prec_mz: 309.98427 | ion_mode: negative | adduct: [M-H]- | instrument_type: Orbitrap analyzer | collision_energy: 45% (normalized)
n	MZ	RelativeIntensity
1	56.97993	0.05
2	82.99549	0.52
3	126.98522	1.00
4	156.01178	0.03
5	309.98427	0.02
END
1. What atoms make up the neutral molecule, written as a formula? C12H9NO5S2
2. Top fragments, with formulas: 156.01178 C6H6NO2S-, 126.98522 C5H3O2S-, 82.99549 C4H3S-
3. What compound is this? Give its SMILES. O=C(O)c1ccc(C(=O)NS(=O)(=O)c2ccccc2)s1
